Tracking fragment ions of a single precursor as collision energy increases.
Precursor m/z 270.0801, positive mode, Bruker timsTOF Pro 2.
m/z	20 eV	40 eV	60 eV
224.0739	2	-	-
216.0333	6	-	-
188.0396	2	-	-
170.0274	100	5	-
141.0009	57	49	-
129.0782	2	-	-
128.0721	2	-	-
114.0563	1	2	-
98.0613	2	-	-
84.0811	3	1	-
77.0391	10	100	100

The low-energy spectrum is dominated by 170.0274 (C7H8NO2S+), the high-energy spectrum by 77.0391 (C6H5+).
Adduct	[M+H]+
Fragments	170.0274 C7H8NO2S+; 141.0009 C6H5O2S+; 77.0391 C6H5+
Formula	C12H15NO4S
Smiles	O=C(O)CN(CC1CC1)S(=O)(=O)c1ccccc1
